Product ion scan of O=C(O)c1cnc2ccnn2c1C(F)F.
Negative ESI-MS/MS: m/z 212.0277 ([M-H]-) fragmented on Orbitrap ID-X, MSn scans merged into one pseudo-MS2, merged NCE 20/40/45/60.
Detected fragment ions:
212.0279 [100]
89.0030 [17]
164.0263 [11]
89.0142 [10]
137.0153 [10]
105.0327 [10]
65.0030 [6]
116.0139 [6]
164.0149 [6]
65.9982 [5]
136.0314 [4]
117.0092 [4]
116.0252 [4]
136.0201 [4]
65.0142 [4]
144.0200 [4]
133.0277 [4]
61.0081 [3]
192.0216 [3]
74.0033 [3]
